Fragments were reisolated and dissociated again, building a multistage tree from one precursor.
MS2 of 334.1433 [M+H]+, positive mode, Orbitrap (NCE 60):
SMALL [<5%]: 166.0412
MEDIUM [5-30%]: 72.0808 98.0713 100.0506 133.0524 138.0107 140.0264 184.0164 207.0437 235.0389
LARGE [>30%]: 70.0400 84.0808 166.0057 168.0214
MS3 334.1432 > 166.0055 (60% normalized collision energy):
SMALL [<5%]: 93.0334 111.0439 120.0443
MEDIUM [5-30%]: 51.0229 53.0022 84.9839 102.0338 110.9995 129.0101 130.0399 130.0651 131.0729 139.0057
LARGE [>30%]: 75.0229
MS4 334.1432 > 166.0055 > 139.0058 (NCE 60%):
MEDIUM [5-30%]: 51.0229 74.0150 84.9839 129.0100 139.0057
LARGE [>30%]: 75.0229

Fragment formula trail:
C16H21ClN5O+ -(C8H16N4)-> C8H5ClNO+
{"formula": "C16H20ClN5O", "smiles": "c1nc(CNc2ccc(Cl)cc2C(=O)N2CCCC2)n(CC)n1"}
